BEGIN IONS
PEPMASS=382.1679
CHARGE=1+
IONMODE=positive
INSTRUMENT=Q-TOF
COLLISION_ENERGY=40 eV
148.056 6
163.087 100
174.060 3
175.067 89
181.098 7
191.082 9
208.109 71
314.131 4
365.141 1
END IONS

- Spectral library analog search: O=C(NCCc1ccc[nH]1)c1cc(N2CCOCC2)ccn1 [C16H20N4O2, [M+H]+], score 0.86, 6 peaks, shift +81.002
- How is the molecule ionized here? [M+H]+
- Candidate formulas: C19H27NO5S (-1.0 ppm), C20H20FN5O2 (+1.4 ppm), C10H27ClF2N7O2P (-3.7 ppm), C23H19N5O (+4.4 ppm), C19H24FNO6 (+4.9 ppm); 81 CHNOPSFCl formulas within 10 ppm
- Neutral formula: C20H20FN5O2
- Ring/double-bond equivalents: 13
- Inferred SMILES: c1c(N2CCOCC2)ccnc1C(=O)NC(c1ccc(F)cc1)c1ncc[nH]1
